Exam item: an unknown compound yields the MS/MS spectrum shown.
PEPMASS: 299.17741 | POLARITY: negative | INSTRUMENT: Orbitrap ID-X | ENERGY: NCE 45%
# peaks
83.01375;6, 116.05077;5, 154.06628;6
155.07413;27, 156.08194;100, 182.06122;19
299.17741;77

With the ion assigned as [M-H]-, the free molecule has mass 299.17741 + 1.0073 = 300.1847.
Only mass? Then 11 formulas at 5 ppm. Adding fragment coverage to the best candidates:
C9H26FN6O2P +2.7 ppm, 77%
C18H24N2O2 +3.0 ppm, 100%
C8H22F2N8O2 +4.4 ppm, 77%
Of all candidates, C18H24N2O2 explains the product ions best (+3.0 ppm, RDBE 8).
Fragment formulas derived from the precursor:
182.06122 C12H8NO-, loss of C6H15NO
156.08194 C11H10N-, loss of C7H13NO2
155.07413 C11H9N-, loss of C7H14NO2
154.06628 C11H8N-, loss of C7H15NO2
116.05077 C8H6N-, loss of C10H17NO2
83.01375 C4H3O2-, loss of C14H20N2
Fragmentation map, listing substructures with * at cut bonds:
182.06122 *C(=O)CCC(*)c1c[nH]c2ccccc12
156.08194 *CCC(*)c1c[nH]c2ccccc12
155.07413 *CCC(*)c1c[nH]c2ccccc12
154.06628 *CCC(*)c1c[nH]c2ccccc12
Spectrum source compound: CC(C)OCCCN1C(=O)CCC1c1c[nH]c2ccccc12, C18H24N2O2.
